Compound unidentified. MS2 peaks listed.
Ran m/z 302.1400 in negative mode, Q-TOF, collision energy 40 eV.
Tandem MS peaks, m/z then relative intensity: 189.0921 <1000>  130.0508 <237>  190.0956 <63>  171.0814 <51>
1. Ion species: [M-H]-
2. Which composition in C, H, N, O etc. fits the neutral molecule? C17H21NO4
3. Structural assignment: O=C(O)C1COCCN1C(=O)CC1CCc2ccccc2C1
4. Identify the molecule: 4-[2-(1,2,3,4-tetrahydronaphthalen-2-yl)acetyl]morpholine-3-carboxylic acid
